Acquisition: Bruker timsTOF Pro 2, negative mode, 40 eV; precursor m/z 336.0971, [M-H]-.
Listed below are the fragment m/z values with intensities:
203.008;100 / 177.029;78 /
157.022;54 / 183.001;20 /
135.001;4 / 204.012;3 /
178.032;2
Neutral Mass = 337.1038
Precursor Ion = C16H13F3N3O2-
Fragments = 203.008 C7H2F3N2O2-; 183.001 C7HF2N2O2-; 177.029 C6H4F3N2O-; 157.022 C6H3F2N2O-
Formula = C16H14F3N3O2
Rdbe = 10
Groups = urea, benzene ring, pyridine, trifluoromethyl
Smiles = O=C(NCC1Cc2ccccc21)Nc1cc(C(F)(F)F)c[nH]c1=O
